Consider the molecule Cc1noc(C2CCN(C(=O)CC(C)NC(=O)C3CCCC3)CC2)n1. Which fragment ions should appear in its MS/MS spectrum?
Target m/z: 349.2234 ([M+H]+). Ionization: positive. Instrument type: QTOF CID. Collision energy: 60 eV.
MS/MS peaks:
# m/z|intensità
69.034|0.09
69.070|0.18
82.066|0.11
84.081|0.42
86.060|0.39
94.066|0.14
97.065|0.11
112.076|0.39
114.092|0.48
151.087|0.11
168.114|1.00
194.093|0.09
Ion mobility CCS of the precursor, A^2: 192.1
